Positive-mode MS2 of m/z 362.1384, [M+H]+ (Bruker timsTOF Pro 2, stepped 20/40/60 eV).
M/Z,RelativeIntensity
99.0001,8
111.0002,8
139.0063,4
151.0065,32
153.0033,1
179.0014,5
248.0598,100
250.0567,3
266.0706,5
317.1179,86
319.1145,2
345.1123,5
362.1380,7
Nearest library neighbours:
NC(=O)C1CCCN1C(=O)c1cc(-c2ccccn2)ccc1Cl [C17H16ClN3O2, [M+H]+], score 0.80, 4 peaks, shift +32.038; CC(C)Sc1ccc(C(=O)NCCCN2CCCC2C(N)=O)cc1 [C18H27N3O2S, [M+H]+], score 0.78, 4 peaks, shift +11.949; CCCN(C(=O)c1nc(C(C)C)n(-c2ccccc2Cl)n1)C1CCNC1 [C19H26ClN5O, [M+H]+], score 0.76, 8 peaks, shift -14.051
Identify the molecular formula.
C17H20ClN5O2
Identify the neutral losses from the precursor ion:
H3N (ammonia) to 345.1123; CH3NO (formamide (or NH3 + CO)) to 317.1179
Structure, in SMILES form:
n1(-c2ccccc2Cl)nc(C(=O)N2CCCC2C(N)=O)nc1C(C)C
